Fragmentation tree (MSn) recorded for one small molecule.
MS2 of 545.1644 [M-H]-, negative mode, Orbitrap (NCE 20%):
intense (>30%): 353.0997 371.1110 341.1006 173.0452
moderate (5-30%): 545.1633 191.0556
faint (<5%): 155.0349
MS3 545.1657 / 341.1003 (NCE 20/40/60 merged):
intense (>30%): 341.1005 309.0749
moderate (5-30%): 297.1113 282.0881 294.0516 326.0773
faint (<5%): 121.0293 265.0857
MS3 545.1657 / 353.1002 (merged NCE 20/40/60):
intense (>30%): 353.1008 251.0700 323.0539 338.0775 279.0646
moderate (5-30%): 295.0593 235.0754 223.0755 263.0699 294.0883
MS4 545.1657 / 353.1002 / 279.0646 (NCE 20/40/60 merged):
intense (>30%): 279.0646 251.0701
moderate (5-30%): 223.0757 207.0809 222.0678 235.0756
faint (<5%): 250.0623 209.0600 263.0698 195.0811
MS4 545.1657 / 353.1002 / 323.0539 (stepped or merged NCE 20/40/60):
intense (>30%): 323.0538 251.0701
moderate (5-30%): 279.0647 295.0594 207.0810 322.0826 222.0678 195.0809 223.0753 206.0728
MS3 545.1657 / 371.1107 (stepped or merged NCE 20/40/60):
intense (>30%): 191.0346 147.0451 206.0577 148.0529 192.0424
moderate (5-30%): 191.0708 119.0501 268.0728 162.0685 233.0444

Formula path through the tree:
C27H29O12-, minus C8H12O6 gives C19H17O6-
C27H29O12-, minus C7H10O5 gives C20H19O7-
formula: C27H30O12
class: Phenylpropanoids and polyketides > 2-arylbenzofuran flavonoids
smiles: O(C(=O)C=Cc1cc(OC)c2c(c1)C(CO)C(c1ccc(O)c(OC)c1)O2)C1CC(O)(C(=O)O)CC(O)C1O
